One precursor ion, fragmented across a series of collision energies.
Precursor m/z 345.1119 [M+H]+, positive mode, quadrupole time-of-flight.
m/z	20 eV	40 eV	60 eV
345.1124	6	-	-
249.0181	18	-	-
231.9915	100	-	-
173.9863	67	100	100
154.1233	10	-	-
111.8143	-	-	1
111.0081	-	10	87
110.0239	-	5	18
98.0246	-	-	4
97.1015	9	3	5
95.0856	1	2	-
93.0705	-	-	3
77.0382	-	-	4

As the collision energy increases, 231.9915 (C7H6NO6S+) gives way to 173.9863 (C5H4NO4S+) as the dominant ion.
MS2 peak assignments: 249.0181 C7H9N2O6S+; 231.9915 C7H6NO6S+; 173.9863 C5H4NO4S+; 111.0081 C5H3O3+; 110.0239 C5H4NO2+. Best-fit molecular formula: C14H20N2O6S. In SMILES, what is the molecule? CC1CCC(NC(=O)COC(=O)c2ccc(S(N)(=O)=O)o2)CC1.
